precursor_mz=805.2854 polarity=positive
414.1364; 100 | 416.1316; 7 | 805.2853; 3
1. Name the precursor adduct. [2M+Na]+
2. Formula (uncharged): C21H21N5OS
3. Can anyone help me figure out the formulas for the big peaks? 414.1364 C21H21N5NaOS+
4. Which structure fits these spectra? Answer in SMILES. CCN(C(=O)CSc1nnc2nc(C)cc(C)n12)c1cccc2ccccc12
5. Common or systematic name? 2-({5,7-dimethyl-[1,2,4]triazolo[4,3-a]pyrimidin-3-yl}sulfanyl)-N-ethyl-N-(naphthalen-1-yl)acetamide
6. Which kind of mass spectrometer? Bruker timsTOF Pro 2
7. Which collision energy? stepped 20/40/60 eV
8. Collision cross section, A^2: 270.7
